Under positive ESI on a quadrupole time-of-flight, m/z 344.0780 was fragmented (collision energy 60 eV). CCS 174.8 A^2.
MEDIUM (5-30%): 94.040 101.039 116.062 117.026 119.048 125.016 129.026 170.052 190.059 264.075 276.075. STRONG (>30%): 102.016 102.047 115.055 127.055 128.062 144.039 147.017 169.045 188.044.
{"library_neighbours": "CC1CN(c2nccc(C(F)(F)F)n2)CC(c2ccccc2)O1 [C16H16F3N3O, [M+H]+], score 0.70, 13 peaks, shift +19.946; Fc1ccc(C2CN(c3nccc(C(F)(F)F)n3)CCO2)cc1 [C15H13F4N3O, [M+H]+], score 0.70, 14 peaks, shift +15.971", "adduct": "[M+H]+", "neutral_mass": "343.0699", "formula": "C15H13ClF3N3O", "fragments": "276.075 C14H9F3N3+; 264.075 C13H9F3N3+; 190.059 C7H7F3N3+; 147.017 C5H2F3N2+; 129.026 C5H3F2N2+; 119.048 C8H7O+; 115.055 C9H7+; 94.040 C4H4N3+", "groups": "benzene ring, morpholine, pyrimidine, trifluoromethyl, aryl chloride", "smiles": "FC(F)(F)c1ccnc(N2CCOC(c3cccc(Cl)c3)C2)n1"}
